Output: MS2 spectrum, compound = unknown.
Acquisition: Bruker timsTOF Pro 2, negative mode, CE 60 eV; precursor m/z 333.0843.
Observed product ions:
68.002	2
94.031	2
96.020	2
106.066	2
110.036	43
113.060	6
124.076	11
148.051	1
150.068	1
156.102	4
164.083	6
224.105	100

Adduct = [M-H]-
Formula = C12H16F2N4O3S
Smiles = COC(=O)C1(C)CN(C(=O)Nc2nnc(C(F)F)s2)CC1C
Name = methyl (3S,4S)-1-{[5-(difluoromethyl)-1,3,4-thiadiazol-2-yl]carbamoyl}-3,4-dimethylpyrrolidine-3-carboxylate
